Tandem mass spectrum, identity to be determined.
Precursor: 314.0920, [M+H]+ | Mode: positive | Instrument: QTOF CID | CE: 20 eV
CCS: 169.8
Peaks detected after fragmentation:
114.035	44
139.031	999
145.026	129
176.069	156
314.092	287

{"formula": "C14H11F4N3O", "name": "1-(3-fluoropyridin-4-yl)-3-methyl-3-[(3,4,5-trifluorophenyl)methyl]urea", "smiles": "Fc1cc(CN(C)C(=O)Nc2ccncc2F)cc(F)c1F"}
